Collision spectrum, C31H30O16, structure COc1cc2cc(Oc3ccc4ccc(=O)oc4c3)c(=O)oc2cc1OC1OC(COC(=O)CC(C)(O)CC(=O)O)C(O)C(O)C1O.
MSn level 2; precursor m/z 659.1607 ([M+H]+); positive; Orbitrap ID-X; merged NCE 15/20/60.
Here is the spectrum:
81.0333 29
85.0281 35
97.0282 39
99.0439 56
127.0386 123
145.0493 69
146.0363 43
163.0598 31
179.0342 215
310.0479 39
338.0426 102
353.0658 999
